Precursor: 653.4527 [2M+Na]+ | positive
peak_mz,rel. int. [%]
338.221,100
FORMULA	C19H29N3O
FRAGMENTS	338.221 C19H29N3NaO+
INSTRUMENT	Bruker timsTOF Pro 2
COLLISION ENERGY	20 eV
CCS	251.6
